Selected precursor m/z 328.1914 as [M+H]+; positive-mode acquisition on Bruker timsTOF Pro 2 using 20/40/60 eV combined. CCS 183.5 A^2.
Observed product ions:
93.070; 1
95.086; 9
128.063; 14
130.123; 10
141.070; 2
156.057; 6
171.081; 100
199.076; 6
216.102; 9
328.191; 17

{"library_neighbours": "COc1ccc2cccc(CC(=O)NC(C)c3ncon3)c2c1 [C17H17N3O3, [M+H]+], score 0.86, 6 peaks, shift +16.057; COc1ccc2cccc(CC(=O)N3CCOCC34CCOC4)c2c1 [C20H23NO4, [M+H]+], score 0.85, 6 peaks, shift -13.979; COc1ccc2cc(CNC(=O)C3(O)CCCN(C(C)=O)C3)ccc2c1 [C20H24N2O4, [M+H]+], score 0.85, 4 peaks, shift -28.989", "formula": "C20H25NO3", "groups": "amide, alcohol, methoxy, benzene ring", "smiles": "COc1ccc2cccc(CC(=O)NC3CCC(CO)CC3)c2c1", "name": "2-(7-methoxynaphthalen-1-yl)-N-[(1s,4s)-4-(hydroxymethyl)cyclohexyl]acetamide"}
